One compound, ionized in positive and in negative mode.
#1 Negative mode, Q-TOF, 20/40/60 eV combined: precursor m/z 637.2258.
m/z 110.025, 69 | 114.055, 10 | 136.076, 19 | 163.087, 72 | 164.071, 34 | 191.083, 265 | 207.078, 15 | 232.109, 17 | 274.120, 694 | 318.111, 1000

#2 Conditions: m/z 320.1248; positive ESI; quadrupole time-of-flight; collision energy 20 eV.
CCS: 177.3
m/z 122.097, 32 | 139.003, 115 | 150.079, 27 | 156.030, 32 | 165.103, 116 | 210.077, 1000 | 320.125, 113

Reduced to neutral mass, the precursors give 319.1165 from 637.2258 as [2M-H]-; 319.1175 from 320.1248 as [M+H]+.
1. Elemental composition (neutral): C15H17N3O5
2. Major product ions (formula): from the [M+H]+ precursor, 210.077 C10H12NO4+, 165.103 C9H13N2O+, 156.030 C6H6NO4+, 139.003 C6H3O4+, 122.097 C8H12N+
3. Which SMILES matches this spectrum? CC(C)C(NC(=O)c1ccc(C(=O)O)o1)c1nc(C2CC2)no1
4. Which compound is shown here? 5-{[1-(3-cyclopropyl-1,2,4-oxadiazol-5-yl)-2-methylpropyl]carbamoyl}furan-2-carboxylic acid
